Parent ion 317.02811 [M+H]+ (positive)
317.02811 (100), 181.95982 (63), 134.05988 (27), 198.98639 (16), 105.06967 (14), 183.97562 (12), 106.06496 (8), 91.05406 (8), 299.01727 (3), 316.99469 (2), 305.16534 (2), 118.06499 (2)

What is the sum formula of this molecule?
C15H13BrN2O
Fragment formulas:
198.98639 C7H8BrN2+, 181.95982 C7H5BrN+, 134.05988 C8H8NO+
Which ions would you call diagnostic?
91.05406 = benzyl/tropylium
SMILES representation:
c1(C=NNC(=O)Cc2ccccc2)ccc(Br)cc1
MS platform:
Orbitrap ID-X
Collision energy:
20% (normalized)
